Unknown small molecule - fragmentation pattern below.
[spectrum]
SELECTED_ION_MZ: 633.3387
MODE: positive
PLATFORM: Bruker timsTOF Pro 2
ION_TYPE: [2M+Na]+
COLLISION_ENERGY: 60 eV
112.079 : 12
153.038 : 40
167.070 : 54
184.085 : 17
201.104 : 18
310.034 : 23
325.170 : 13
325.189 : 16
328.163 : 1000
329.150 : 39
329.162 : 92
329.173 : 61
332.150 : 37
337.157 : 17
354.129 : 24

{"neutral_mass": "305.1739", "precursor_ion": "C32H46N6NaO6+", "formula": "C16H23N3O3", "rdbe": "7", "groups": "amide", "name": "3-ethyl-5-[({1-[(1R,6R)-6-methylcyclohex-3-ene-1-carbonyl]azetidin-3-yl}oxy)methyl]-1,2,4-oxadiazole", "smiles": "C1(C(=O)N2CC(OCc3nc(CC)no3)C2)CC=CCC1C"}
